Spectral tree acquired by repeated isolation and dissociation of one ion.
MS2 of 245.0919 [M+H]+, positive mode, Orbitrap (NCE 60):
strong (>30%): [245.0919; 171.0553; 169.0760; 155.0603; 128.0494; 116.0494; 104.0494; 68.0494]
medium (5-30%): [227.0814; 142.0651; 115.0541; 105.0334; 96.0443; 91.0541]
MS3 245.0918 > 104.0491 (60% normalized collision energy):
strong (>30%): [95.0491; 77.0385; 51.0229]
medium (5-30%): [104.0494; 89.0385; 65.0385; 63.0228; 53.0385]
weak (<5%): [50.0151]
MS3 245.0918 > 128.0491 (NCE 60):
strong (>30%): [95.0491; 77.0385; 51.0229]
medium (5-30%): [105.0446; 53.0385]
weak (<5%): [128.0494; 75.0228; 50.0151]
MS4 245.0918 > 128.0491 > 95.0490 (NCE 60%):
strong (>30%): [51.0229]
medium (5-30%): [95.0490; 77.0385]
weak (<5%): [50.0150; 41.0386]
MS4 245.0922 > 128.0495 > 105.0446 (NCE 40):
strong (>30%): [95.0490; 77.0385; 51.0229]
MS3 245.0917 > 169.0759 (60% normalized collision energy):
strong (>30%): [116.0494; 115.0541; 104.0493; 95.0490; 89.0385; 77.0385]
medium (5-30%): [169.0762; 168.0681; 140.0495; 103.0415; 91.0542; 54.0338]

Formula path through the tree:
C13H13N2O3+ -(C2H4O3)-> C11H9N2+
Formula	C13H12N2O3
Smiles	O=C(O)c1nc(-c2ccccc2)n2c1COCC2
